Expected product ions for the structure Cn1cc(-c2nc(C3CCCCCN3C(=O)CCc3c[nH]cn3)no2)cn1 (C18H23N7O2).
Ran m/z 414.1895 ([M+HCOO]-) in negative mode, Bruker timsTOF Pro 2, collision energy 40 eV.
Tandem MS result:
	233.1404	100 [C12H17N4O-]
	149.0467	41 [C6H5N4O-]
	121.0411	16 [C6H5N2O-]
	246.1359	5 [C12H16N5O-]
	368.1828	2 [C18H22N7O2-]
CCS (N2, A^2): 197.7
